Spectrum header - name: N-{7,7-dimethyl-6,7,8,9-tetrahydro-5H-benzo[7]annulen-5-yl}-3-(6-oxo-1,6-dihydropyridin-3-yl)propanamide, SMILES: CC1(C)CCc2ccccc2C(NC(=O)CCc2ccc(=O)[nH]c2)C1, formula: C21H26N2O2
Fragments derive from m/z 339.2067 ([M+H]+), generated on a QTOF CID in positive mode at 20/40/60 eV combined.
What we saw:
strong (>30%): 117.070 [C9H9+] 131.086 [C10H11+] 339.207 [C21H27N2O2+]
medium (5-30%): 91.054 [C7H7+] 108.045 [C6H6NO+] 115.055 [C9H7+] 150.055 [C8H8NO2+] 167.082 [C8H11N2O2+] 173.133 [C13H17+]
weak (<5%): 122.060 [C7H8NO+] 129.070 [C10H9+] 149.071 [C8H9N2O+]
CCS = 183.0
